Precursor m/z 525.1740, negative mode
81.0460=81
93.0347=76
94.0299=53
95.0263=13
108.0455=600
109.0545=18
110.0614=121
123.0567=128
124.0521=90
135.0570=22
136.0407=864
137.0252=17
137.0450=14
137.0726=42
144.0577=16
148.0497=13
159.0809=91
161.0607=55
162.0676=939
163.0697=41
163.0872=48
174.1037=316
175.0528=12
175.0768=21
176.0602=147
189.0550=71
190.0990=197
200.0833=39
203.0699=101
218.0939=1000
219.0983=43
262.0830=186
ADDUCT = [2M-H]-
NEUTRAL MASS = 263.0906
FORMULA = C12H13N3O4
GROUPS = carboxylic acid; amide; furan; pyrazole
SMILES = C(NC(=O)c1ccnn1C)c1cc(C(=O)O)c(C)o1
INSTRUMENT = Bruker timsTOF Pro 2
COLLISION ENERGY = 60 eV
CCS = 222.0
